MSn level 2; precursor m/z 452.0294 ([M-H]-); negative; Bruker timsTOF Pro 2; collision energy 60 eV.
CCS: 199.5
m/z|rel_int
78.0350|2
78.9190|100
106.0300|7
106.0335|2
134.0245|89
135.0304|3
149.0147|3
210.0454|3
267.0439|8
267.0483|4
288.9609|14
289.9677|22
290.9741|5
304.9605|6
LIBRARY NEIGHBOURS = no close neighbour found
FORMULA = C18H20BrN3O4S
SMILES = CCOc1ccc(NC(=O)c2cncc(Br)c2)cc1S(=O)(=O)N1CCCC1
